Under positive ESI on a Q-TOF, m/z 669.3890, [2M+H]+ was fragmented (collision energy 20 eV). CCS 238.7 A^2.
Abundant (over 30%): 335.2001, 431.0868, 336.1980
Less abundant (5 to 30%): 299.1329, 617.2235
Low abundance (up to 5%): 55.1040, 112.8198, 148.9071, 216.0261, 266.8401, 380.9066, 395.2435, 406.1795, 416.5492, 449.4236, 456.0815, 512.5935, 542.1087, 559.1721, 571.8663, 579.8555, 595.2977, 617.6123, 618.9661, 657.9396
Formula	C19H22N6
Precursor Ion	C38H45N12+
Fragments	335.2001 C19H23N6+
Smiles	c1ccc(-n2cc(CNC3CCCN(c4cccnn4)C3)cn2)cc1
